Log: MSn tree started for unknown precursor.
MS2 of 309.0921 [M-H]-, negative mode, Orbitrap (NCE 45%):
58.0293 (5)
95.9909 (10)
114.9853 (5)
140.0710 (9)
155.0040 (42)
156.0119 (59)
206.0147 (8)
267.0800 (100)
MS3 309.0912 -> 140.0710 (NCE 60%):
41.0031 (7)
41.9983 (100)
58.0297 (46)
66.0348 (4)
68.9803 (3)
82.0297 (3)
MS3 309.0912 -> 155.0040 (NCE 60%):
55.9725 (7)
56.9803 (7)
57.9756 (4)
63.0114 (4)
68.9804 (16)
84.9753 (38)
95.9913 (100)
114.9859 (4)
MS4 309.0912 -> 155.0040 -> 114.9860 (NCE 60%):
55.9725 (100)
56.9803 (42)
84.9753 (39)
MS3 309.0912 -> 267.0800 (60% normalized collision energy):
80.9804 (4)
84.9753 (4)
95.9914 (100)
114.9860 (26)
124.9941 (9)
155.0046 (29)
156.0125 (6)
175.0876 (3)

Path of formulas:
C14H17N2O4S- -(C7H7NO2S)-> C7H10NO2-
C14H17N2O4S- -(C8H12NO2)-> C6H5NO2S- -(C2H2N)-> C4H3O2S-
C14H17N2O4S- -(C2H2O)-> C12H15N2O3S-
1. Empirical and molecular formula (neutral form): C14H18N2O4S
2. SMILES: COC(=O)c1csc(NC(=O)C2(C)CCN(C(C)=O)C2)c1
